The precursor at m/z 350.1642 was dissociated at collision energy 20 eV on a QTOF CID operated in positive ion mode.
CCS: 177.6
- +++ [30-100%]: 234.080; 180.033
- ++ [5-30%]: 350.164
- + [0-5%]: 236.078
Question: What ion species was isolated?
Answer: [M+H]+
Question: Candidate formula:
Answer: C18H24ClN3O2
Question: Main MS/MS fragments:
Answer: 234.080 C12H13ClN3+; 180.033 C8H7ClN3+
Question: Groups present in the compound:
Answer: nitrile; pyridine; piperidine; aryl chloride
Question: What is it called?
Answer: 5-chloro-4-methyl-2-{4-[(oxan-2-yl)methoxy]piperidin-1-yl}pyridine-3-carbonitrile
Question: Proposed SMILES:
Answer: Cc1c(Cl)cnc(N2CCC(OCC3CCCCO3)CC2)c1C#N
